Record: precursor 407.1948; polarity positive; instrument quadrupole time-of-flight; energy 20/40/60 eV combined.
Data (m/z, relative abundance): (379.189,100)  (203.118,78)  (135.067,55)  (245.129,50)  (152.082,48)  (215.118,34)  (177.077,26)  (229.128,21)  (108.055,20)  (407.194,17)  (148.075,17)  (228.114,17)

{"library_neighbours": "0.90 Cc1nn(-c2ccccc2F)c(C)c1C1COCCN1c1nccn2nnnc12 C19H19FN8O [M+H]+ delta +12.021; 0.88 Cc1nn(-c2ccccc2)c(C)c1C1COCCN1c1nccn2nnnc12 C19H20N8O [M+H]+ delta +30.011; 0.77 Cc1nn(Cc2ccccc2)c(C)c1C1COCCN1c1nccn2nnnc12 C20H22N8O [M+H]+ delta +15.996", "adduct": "[M+H]+", "formula": "C20H22N8O2", "fragments": "245.129 C14H17N2O2+, 215.118 C13H15N2O+, 203.118 C12H15N2O+", "smiles": "COc1cccc(-n2nc(C)c(C3COCCN3c3nccn4nnnc34)c2C)c1"}
